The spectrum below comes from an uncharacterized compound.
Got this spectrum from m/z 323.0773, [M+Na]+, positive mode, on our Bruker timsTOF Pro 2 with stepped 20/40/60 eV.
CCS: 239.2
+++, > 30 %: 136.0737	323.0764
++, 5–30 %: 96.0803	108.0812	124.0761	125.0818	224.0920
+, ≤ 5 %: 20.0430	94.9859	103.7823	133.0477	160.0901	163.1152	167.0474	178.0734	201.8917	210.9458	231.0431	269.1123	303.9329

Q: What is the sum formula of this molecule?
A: C13H17ClN2O4
Q: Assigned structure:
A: Cn1cc(Cl)cc1C(=O)N1CCCC1(COC)C(=O)O
